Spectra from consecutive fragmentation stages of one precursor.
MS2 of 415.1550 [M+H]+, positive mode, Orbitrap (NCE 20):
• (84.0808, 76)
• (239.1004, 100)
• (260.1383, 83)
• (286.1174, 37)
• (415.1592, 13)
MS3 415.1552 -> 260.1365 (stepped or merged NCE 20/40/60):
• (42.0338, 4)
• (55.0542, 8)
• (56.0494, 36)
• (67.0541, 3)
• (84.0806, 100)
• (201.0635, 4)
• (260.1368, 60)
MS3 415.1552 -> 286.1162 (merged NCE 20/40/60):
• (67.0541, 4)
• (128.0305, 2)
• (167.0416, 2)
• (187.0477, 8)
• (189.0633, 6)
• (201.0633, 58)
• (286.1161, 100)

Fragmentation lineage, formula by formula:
C19H20F5N4O+ -(C7H3F2NO)-> C12H17F3N3+
C19H20F5N4O+ -(C6H5F2N)-> C13H15F3N3O+
1. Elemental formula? C19H19F5N4O
2. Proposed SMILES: CN(c1ncccc1C(F)(F)F)C1CCCN(C(=O)Nc2c(F)cccc2F)C1
3. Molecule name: N-(2,6-difluorophenyl)-3-{methyl[3-(trifluoromethyl)pyridin-2-yl]amino}piperidine-1-carboxamide
